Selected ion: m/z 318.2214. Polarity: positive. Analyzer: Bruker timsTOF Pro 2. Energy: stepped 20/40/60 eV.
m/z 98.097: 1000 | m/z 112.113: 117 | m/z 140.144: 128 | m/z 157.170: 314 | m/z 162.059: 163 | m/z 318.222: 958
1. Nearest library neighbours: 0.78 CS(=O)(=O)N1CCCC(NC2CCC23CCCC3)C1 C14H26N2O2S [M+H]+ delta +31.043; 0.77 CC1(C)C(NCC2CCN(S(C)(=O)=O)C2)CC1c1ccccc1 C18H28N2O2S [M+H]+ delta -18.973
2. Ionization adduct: [M+H]+
3. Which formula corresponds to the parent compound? C15H31N3O2S
4. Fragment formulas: 162.059 C6H12NO2S+; 157.170 C9H21N2+; 140.144 C9H18N+; 112.113 C7H14N+; 98.097 C6H12N+
5. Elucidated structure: CC1CCCCN1CCCNS(=O)(=O)CC1CCNCC1
